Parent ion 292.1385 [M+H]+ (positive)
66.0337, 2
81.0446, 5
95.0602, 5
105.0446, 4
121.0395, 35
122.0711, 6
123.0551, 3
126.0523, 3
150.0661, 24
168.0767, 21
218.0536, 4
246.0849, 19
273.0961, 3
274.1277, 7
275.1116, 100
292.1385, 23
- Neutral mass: 291.1307
- Best-fit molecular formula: C11H16F3N5O
- Peak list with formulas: 275.1116 C11H14F3N4O+; 150.0661 C7H8N3O+; 121.0395 C6H5N2O+
- Candidate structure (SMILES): NCCC(NC(=O)c1n[nH]c2c1CNCC2)C(F)(F)F
- Instrument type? Orbitrap ID-X
- Which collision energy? stepped or merged NCE 20/30/60
